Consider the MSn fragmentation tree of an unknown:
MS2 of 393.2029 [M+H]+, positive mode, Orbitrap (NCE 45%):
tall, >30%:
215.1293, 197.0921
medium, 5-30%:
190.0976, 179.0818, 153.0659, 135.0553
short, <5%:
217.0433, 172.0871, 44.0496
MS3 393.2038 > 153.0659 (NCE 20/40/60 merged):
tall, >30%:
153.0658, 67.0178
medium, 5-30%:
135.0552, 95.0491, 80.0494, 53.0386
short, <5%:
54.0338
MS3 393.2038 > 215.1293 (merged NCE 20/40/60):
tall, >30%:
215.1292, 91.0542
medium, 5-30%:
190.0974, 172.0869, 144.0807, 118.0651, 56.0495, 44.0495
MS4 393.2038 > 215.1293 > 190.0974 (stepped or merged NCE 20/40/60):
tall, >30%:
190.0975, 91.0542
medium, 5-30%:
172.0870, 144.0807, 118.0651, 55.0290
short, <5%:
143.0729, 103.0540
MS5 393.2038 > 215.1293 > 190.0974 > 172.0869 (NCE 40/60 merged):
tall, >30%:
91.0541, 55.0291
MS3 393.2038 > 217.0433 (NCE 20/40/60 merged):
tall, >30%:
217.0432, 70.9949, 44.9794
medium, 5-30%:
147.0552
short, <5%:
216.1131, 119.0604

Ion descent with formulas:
C21H25N6O2+ -(C14H16N4)-> C7H9N2O2+
C21H25N6O2+ -(C9H10N2O2)-> C12H15N4+
1. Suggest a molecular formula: C21H24N6O2
2. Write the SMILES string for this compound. CC1Cc2c(C(=O)N3CCn4c(Cc5ccccc5)nnc4C3)n[nH]c2C(C)O1
